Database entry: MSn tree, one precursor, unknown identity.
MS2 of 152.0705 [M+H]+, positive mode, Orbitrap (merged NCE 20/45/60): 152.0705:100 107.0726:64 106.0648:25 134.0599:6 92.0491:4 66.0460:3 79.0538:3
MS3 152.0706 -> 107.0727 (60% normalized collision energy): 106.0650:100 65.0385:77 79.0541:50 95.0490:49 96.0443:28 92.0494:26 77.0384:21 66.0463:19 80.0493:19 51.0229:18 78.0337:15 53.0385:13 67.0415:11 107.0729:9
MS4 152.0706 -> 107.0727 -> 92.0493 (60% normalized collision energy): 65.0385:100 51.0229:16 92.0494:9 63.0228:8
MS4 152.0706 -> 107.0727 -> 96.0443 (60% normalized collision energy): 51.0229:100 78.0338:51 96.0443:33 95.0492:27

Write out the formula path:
C8H10NO2+ -(CHO2)-> C7H9N+ -(CH3)-> C6H6N+
What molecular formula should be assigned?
C8H9NO2
Structural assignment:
Cc1ncccc1CC(=O)O
